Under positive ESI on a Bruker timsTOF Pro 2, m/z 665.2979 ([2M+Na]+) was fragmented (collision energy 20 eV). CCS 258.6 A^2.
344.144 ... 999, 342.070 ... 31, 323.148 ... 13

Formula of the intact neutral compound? C18H21F2NO2.
